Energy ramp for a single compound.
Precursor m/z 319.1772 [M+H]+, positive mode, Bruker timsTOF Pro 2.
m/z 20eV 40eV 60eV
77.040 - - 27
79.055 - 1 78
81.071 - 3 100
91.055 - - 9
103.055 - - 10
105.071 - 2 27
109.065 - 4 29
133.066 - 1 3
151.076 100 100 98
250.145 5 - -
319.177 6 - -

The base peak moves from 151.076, C9H11O2+, at the lowest energy to 81.071, C6H9+, at the highest.
Formula	C16H22N4O3
Smiles	Cc1oc(C(C)C)cc1C(=O)N1CCOC(Cn2ccnn2)C1
Name	4-[2-methyl-5-(propan-2-yl)furan-3-carbonyl]-2-[(1H-1,2,3-triazol-1-yl)methyl]morpholine
